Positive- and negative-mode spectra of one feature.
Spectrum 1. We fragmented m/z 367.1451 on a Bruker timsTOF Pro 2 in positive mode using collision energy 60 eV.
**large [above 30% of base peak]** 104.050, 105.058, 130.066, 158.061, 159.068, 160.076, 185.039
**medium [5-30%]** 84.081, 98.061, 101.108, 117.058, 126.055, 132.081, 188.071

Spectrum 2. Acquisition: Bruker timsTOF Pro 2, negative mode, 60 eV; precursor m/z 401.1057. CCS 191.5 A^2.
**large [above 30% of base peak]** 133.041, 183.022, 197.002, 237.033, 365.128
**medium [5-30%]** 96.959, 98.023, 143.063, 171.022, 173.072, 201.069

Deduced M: 366.1378 from 367.1451 as [M+H]+, 366.1363 from 401.1057 as [M+Cl]-.
formula	C16H22N4O4S
fragments	from the [M+H]+ precursor, 160.076 C10H10NO+, 158.061 C10H8NO+, 130.066 C9H8N+, 105.058 C7H7N+, 104.050 C7H6N+
smiles	CC1CNCCN1C(=O)C1CC(=O)N(c2cccc(S(N)(=O)=O)c2)C1
